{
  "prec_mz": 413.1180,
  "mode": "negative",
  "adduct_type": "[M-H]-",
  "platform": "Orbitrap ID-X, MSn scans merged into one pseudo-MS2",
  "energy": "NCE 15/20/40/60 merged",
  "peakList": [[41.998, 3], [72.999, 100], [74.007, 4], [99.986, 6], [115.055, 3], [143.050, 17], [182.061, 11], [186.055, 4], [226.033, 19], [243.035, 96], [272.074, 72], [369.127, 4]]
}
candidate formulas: C21H22N2O5S (+0.8 ppm), C13H26N4O7S2 (+2.4 ppm), C16H17F3N6O4 (-2.6 ppm), C13H26F3O9P (-3.3 ppm), C26H19FO4 (-3.5 ppm); 105 CHNOPSFCl formulas within 5 ppm
formula: C21H22N2O5S
fragments: 369.127 C20H21N2O3S-, 272.074 C15H14NO2S-, 186.055 C11H8NO2-, 182.061 C12H8NO-, 99.986 C3H2NOS-, 74.007 C2H4NS-, 72.999 C2H3NS-, 41.998 CNO-
diagnostic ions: 41.998 = cyanate
rdbe: 12
smiles: CCOc1ccc2ccccc2c1C(=O)NC1C(=O)N2C1SC(C)(C)C2C(=O)O
name: nafcillin
